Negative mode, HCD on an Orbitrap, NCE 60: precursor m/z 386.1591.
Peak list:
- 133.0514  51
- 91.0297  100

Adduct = [M+HCOO]-
Candidate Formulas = C10H25Cl2N9 (-0.3 ppm), C14H24N5O3P (-2.3 ppm), C16H19N7O2 (+2.6 ppm), C8H20F5N7O2 (+3.0 ppm); 21 CHNOPSFCl formulas within 5 ppm
Formula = C16H19N7O2
Rdbe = 11
Smiles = Cn1c(N2CCC(Nc3ncnn4cccc34)C2)cc(=O)n(C)c1=O
